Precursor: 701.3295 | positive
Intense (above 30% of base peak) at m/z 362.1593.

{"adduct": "[2M+Na]+", "neutral_mass": "339.1695", "formula": "C18H21N5O2", "instrument": "Bruker timsTOF Pro 2", "collision_energy": "20 eV", "ccs": "257.9"}
